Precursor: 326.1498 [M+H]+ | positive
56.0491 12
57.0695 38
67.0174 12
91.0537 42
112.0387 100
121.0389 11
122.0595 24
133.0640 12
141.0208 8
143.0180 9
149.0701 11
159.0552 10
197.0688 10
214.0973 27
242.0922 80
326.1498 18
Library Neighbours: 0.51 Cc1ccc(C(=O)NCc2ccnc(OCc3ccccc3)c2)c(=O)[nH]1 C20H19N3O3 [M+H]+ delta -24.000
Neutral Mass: 325.1426
Candidate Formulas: C18H19N3O3 (-0.4 ppm), C10H21ClFN7O2 (-1.2 ppm), C15H23ClF3NO (+1.5 ppm), C12H20N7O2P (+2.8 ppm); 18 CHNOPSFCl formulas within 5 ppm
Formula: C18H19N3O3
Fragments: 242.0922 C13H12N3O2+, 91.0537 C7H7+, 57.0695 C4H9+
Diagnostic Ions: 57.0695 = butyl cation
Smiles: Cc1cc(NC(=O)CC(C)C)cc(-c2nc3ncccc3o2)c1O
Instrument: Orbitrap ID-X
Collision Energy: NCE 60%
